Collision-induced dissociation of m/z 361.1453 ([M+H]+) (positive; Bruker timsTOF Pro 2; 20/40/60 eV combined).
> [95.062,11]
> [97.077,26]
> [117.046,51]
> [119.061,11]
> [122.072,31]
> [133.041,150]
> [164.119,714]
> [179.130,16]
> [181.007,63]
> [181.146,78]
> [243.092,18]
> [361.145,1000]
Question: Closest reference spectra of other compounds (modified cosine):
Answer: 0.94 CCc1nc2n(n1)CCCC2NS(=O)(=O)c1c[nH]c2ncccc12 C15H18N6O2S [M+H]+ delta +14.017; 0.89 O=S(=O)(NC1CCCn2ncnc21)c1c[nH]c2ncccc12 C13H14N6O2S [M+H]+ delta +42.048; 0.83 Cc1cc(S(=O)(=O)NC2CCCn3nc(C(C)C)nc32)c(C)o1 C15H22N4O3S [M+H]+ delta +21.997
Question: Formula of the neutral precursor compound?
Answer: C16H20N6O2S
Question: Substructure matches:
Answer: sulfonamide; pyridine
Question: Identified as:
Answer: N-[2-(propan-2-yl)-5H,6H,7H,8H-[1,2,4]triazolo[1,5-a]pyridin-8-yl]-1H-pyrrolo[2,3-b]pyridine-3-sulfonamide
Question: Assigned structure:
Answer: CC(C)c1nc2n(n1)CCCC2NS(=O)(=O)c1c[nH]c2ncccc12
